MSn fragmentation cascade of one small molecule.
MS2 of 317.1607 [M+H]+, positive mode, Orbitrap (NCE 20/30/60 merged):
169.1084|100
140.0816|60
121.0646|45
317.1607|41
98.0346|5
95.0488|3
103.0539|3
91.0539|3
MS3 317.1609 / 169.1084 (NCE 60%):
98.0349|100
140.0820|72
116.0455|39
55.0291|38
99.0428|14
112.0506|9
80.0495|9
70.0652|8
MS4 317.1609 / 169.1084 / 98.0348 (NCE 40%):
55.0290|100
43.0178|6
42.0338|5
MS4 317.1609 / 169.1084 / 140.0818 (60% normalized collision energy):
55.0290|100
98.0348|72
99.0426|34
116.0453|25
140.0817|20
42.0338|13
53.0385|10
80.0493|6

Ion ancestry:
C16H21N4O3+, minus C9H8O2 gives C7H13N4O+, minus C4H9N gives C3H4N3O+
C16H21N4O3+, minus C9H8O2 gives C7H13N4O+, minus CH3N gives C6H10N3O+
1. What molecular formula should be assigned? C16H20N4O3
2. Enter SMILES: Cc1ccc(CC(=O)N2CCCC(c3n[nH]c(=O)[nH]3)C2)cc1O
